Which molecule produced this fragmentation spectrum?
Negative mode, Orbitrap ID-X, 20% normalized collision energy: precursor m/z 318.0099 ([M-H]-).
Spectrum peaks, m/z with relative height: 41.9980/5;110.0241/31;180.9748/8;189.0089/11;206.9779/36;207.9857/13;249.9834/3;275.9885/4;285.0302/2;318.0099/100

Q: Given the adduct [M-H]-, what is the neutral mass? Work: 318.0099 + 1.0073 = 319.0172 Da.
Candidates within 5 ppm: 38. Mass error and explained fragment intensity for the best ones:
C13H10N3O3PS -2.7 ppm, 100%
C6H9Cl2F2N7O2 +2.8 ppm, 94%
C14H10ClN3O2S -3.3 ppm, 100%
C9H7F2N5O4S -4.7 ppm, 100%
On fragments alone C14H10ClN3O2S and C13H10N3O3PS are a draw. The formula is C14H10ClN3O2S (-3.3 ppm, RDBE 11).
Peak-by-peak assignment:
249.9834 C10H5ClN3OS-, loss of C4H4O
206.9779 C9H4ClN2S-, loss of C5H5NO2
110.0241 C5H4NO2-, loss of C9H5ClN2S
41.9980 CNO-, loss of C13H9ClN2OS; cyanate
Confirmed: O=C(NNc1nc(-c2ccc(Cl)cc2)cs1)c1ccco1 (C14H10ClN3O2S).
